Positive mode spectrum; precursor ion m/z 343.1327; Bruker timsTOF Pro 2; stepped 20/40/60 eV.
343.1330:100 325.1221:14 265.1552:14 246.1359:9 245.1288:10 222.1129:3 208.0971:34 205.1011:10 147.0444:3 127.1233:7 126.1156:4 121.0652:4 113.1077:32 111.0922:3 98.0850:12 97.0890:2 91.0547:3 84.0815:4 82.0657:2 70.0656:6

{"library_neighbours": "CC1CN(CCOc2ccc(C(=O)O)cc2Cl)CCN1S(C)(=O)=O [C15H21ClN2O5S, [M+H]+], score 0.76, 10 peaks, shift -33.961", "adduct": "[M+H]+", "formula": "C15H22N2O5S", "fragments": "325.1221 C15H21N2O4S+; 265.1552 C14H21N2O3+; 208.0971 C11H14NO3+; 113.1077 C6H13N2+; 98.0850 C5H10N2+", "smiles": "CC1CN(CCOc2cccc(C(=O)O)c2)CCN1S(C)(=O)=O"}
